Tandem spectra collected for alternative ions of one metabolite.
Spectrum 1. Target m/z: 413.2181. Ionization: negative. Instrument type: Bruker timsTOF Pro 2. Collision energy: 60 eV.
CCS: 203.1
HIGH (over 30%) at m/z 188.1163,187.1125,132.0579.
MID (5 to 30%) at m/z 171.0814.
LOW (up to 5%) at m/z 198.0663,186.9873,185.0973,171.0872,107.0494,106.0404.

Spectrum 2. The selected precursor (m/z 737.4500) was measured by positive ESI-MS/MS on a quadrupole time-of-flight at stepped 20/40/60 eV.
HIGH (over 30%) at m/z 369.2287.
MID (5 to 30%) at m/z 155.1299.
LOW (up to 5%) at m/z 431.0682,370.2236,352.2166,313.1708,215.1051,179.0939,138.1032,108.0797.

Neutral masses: 368.2199 from 413.2181 as [M+HCOO]-, 368.2214 from 737.4500 as [2M+H]+.
{"formula": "C21H28N4O2", "fragments": "from the [M+HCOO]- precursor, 187.1125 C13H15O-, 185.0973 C13H13O-, 171.0814 C12H11O-, 107.0494 C7H7O-", "smiles": "CC(C)c1nnc(CNC(=O)C2CC23CC(C)(C)Oc2ccccc23)n1C"}
